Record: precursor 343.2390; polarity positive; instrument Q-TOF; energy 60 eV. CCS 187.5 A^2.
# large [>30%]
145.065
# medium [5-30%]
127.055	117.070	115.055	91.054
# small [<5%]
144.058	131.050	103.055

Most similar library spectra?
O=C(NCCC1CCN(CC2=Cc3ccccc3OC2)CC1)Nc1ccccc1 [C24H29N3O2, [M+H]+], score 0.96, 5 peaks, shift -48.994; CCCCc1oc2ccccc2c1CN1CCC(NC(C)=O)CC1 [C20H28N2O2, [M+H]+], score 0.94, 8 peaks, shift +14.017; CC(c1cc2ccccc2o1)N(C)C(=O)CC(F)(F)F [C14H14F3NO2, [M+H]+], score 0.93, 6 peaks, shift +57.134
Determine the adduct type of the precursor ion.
[M+H]+
Theoretical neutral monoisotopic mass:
342.2307
Possible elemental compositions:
C12H32FN6O2P (+2.6 ppm), C21H30N2O2 (+2.9 ppm), C10H30N8O5 (-6.4 ppm); 20 CHNOPSFCl formulas within 10 ppm
Elemental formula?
C21H30N2O2
Proposed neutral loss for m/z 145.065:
C11H22N2O
Report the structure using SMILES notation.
CCCCc1oc2ccccc2c1CN1CCC(N(C)C(C)=O)CC1
